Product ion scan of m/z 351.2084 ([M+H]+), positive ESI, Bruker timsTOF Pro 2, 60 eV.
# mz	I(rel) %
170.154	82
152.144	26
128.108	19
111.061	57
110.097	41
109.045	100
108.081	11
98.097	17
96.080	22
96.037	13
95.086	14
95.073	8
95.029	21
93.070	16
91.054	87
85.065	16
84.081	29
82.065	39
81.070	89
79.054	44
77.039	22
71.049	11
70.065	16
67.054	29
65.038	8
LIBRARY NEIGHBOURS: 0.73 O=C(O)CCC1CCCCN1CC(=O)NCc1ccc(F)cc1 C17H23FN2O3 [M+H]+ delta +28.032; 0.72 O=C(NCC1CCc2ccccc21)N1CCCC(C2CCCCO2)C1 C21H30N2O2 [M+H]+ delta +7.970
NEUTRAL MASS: 350.2006
CANDIDATE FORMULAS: C19H27FN2O3 (+1.6 ppm), C9H25F3N8O3 (+2.7 ppm), C17H32FO4P (-3.1 ppm), C14H30N4O4S (+6.7 ppm), C15H23FN8O (+9.2 ppm); 33 CHNOPSFCl formulas within 10 ppm
FORMULA: C19H27FN2O3
FRAGMENTS: 170.154 C10H20NO+, 111.061 C7H8F+, 110.097 C7H12N+, 109.045 C7H6F+, 91.054 C7H7+, 82.065 C5H8N+, 81.070 C6H9+, 79.054 C6H7+
DIAGNOSTIC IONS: 109.045 = fluorobenzyl; 91.054 = benzyl/tropylium; 84.081 = tetrahydropyridinium (piperidine type); 77.039 = phenyl
RDBE: 7
SMILES: O=C(NCc1ccc(CO)c(F)c1)N1CCC(C2CCCCO2)CC1
